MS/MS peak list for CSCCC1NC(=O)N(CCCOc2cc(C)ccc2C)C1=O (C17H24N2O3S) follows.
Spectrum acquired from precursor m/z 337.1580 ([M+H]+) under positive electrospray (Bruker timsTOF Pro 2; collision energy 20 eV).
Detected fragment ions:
139.088 2
158.028 3
167.083 4
187.091 8
215.086 100
217.082 5
Collision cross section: 182.5
